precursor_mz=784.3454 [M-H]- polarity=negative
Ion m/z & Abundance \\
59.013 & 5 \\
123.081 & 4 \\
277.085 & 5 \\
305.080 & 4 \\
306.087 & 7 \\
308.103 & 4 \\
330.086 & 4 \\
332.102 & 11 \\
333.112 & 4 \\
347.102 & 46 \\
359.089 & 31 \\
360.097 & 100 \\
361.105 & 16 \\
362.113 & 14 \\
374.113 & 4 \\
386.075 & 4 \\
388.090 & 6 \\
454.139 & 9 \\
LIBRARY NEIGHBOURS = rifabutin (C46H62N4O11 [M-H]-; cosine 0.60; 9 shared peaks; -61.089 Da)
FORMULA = C43H51N3O11
FRAGMENTS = 59.013 C2H3O2-
CLASS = Phenylpropanoids and polyketides > Macrolactams
NAME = Rifaximin
SMILES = COC1C=COC2(C)Oc3c(C)c(O)c4c(O)c(c5c(nc6cc(C)ccn65)c4c3C2=O)NC(=O)C(C)=CC=CC(C)C(O)C(C)C(O)C(C)C(OC(C)=O)C1C
INSTRUMENT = Orbitrap ID-X
COLLISION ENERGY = 60% (normalized)
